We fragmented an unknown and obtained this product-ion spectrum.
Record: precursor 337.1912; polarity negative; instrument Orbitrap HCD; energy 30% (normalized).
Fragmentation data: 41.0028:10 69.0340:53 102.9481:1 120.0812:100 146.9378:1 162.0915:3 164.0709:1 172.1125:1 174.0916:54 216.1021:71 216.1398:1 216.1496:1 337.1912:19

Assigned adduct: [M-H]-. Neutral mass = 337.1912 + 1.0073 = 338.1985 Da.
With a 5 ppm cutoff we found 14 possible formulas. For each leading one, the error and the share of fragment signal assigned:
C11H24F2N8O2 -1.6 ppm, 80%
C14H23FN8O +1.7 ppm, 75%
C21H26N2O2 -2.8 ppm, 99%
C12H28FN6O2P -3.1 ppm, 80%
C14H26N8S -4.8 ppm, 59%
Assigned: C21H26N2O2; ppm error -2.8; rings + double bonds 10.
The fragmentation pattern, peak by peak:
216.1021 C13H14NO2-, loss of C8H11N
174.0916 C11H12NO-, loss of C10H13NO
162.0915 C10H12NO-, loss of C11H13NO
120.0812 C8H10N-, loss of C13H15NO2
69.0340 C4H5O-, loss of C17H20N2O
41.0028 C2HO-, loss of C19H24N2O
Match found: C21H26N2O2 / Cc1ccc(NC(=O)CCCC(=O)Nc2ccc(C)c(C)c2)cc1C
